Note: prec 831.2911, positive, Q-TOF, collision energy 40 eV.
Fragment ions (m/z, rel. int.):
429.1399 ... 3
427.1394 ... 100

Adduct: [2M+Na]+
Neutral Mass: 404.1503
Formula: C21H25ClN2O4
